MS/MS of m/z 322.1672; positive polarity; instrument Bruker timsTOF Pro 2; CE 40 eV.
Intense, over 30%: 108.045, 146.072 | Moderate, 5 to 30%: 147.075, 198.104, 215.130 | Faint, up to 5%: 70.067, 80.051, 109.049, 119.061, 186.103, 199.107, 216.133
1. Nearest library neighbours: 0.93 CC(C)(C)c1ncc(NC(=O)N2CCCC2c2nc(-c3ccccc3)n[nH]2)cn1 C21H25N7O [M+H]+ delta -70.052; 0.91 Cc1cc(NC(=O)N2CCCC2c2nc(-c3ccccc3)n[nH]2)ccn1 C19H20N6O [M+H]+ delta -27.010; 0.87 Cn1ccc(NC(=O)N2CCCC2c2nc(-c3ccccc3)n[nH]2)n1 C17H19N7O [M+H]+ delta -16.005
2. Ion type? [M+H]+
3. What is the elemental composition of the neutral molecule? C18H19N5O
4. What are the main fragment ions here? 215.130 C12H15N4+; 146.072 C8H8N3+; 108.045 C6H6NO+
5. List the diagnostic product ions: 70.067 = pyrrolinium (proline/pyrrolidine immonium)
6. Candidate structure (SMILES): Cc1[nH]ccc1C(=O)N1CCCC1c1nc(-c2ccccc2)n[nH]1
